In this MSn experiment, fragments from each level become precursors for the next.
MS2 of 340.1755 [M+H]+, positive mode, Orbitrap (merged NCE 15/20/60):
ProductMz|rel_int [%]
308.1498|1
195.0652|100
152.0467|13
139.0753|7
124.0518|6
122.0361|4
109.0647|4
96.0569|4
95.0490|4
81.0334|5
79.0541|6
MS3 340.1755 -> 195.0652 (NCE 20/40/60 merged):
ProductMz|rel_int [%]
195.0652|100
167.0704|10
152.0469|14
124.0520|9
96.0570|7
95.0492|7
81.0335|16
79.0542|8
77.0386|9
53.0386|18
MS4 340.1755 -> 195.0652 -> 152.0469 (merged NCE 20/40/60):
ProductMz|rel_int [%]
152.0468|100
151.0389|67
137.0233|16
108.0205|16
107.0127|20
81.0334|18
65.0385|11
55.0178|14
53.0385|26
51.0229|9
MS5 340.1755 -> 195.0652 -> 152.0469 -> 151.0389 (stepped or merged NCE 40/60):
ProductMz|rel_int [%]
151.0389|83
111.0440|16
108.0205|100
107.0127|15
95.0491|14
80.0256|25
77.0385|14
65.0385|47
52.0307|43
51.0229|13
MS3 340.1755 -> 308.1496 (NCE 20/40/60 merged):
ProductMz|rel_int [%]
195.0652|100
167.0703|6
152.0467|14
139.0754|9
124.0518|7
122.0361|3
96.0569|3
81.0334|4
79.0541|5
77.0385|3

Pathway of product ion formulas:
C17H26NO6+ -(C7H15NO2)-> C10H11O4+ -(C2H3O)-> C8H8O3+ -(H)-> C8H7O3+
C17H26NO6+ -(CH4O)-> C16H22NO5+
1. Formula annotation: C17H25NO6
2. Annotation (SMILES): c1(OC)cc(C(=O)NC(CC(C)C)C(=O)OC)cc(OC)c1OC
